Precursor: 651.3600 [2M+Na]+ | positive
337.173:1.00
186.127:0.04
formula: C16H22N6O
precursor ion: C32H44N12NaO2+
fragments: 337.173 C16H22N6NaO+
smiles: c1c[nH]nc1C(=O)N1CC(c2nc(C(C)C)n[nH]2)C(C2CC2)C1
instrument: Bruker timsTOF Pro 2
collision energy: stepped 20/40/60 eV
ccs: 261.7
